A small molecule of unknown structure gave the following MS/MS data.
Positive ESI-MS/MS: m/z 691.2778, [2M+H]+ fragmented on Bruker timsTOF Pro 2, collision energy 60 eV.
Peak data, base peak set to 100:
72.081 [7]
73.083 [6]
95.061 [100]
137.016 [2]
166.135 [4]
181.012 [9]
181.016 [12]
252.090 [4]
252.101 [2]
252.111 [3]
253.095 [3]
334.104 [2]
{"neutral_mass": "345.1356", "precursor_ion": "C34H41Cl2N10O2+", "fragments": "252.090 C12H15ClN3O+; 181.016 C8H6ClN2O+; 166.135 C9H16N3+; 95.061 C5H7N2+; 72.081 C4H10N+", "formula": "C17H20ClN5O", "rdbe": "10", "groups": "tertiary amine, benzene ring, pyrazole, aryl chloride", "smiles": "c1ccc(-c2nnc(CN(CCC)Cc3c[nH]nc3C)o2)c(Cl)c1"}
